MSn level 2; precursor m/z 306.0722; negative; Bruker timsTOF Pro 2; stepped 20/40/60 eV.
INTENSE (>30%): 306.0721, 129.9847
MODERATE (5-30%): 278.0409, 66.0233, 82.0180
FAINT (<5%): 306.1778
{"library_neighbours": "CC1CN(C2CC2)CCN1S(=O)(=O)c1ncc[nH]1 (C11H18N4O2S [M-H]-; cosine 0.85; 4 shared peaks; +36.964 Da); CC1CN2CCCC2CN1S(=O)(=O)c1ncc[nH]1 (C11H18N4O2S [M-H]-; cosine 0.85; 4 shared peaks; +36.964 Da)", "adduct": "[M-H]-", "formula": "C14H14FN3O2S", "smiles": "O=S(=O)(c1cn[nH]c1)N1CC2(CCC2)c2c(F)cccc21"}
